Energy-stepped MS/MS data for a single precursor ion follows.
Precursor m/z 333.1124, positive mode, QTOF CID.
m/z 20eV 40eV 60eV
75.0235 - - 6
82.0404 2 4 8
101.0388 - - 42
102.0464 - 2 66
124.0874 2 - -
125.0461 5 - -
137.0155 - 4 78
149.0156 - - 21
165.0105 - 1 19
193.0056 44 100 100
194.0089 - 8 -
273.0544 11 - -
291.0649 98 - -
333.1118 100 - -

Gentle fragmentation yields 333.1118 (C16H18ClN4O2+) as the main ion, while stronger fragmentation makes 193.0056 (C10H6ClO2+) the main ion.
Adduct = [M+H]+
Fragments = 291.0649 C13H12ClN4O2+, 273.0544 C13H10ClN4O+, 193.0056 C10H6ClO2+, 165.0105 C9H6ClO+, 149.0156 C9H6Cl+, 137.0155 C8H6Cl+, 102.0464 C8H6+, 101.0388 C8H5+
Formula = C16H17ClN4O2
Smiles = Cc1c(C(=O)NCc2nncn2C(C)C)oc2ccc(Cl)cc12
Name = 5-chloro-3-methyl-N-{[4-(propan-2-yl)-4H-1,2,4-triazol-3-yl]methyl}-1-benzofuran-2-carboxamide
